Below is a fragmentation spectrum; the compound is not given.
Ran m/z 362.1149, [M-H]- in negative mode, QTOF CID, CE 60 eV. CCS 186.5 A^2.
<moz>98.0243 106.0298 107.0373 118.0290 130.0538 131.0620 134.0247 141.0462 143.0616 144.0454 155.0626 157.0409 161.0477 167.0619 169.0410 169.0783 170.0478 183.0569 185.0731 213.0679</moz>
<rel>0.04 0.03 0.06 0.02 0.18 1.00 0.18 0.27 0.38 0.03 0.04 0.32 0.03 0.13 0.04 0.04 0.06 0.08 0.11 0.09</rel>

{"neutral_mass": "363.1219", "precursor_ion": "C20H16N3O4-", "fragments": "157.0409 C9H5N2O-, 143.0616 C9H7N2-, 131.0620 C8H7N2-", "formula": "C20H17N3O4", "rdbe": "14", "groups": "amide, lactam, benzene ring, indole", "smiles": "O=C(Nc1cccc2[nH]ccc12)C1CC(=O)N(c2ccc3c(c2)OCO3)C1"}
